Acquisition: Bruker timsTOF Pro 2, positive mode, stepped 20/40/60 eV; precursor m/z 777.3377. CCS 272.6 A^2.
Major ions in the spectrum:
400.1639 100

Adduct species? [2M+Na]+
Which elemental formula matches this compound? C22H23N3O3
Label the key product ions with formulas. 400.1639 C22H23N3NaO3+
Unsaturation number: 13
